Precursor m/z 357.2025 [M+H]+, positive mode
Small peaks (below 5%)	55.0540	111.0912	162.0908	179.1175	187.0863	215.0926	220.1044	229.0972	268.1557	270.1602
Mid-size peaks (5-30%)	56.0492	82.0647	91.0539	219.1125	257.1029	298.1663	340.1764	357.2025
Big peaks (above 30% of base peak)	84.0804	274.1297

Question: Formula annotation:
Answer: C18H24N6O2
Question: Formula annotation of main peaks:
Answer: 340.1764 C18H22N5O2+; 298.1663 C16H20N5O+; 274.1297 C13H16N5O2+; 257.1029 C13H13N4O2+; 91.0539 C7H7+; 84.0804 C5H10N+; 82.0647 C5H8N+; 56.0492 C3H6N+
Question: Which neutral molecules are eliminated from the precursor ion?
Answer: H3N (ammonia) to 340.1764
Question: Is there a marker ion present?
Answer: 91.0539 = benzyl/tropylium; 84.0804 = tetrahydropyridinium (piperidine type)
Question: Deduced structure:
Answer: c1ccc(CN(CCC(N)=O)C(=O)c2cn(C3CCNCC3)nn2)cc1
Question: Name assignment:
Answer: 3-{N-benzyl-1-[1-(piperidin-4-yl)-1H-1,2,3-triazol-4-yl]formamido}propanamide
Question: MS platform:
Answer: Orbitrap ID-X
Question: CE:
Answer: NCE 20
